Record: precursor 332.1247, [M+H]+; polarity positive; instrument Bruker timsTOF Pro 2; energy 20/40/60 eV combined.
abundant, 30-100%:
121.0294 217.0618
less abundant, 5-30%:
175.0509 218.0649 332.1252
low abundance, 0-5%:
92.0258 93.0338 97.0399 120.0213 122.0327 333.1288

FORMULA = C16H17N3O5
SMILES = Cc1nc(COc2ccccc2C(=O)N2CCC(C(=O)O)C2)no1
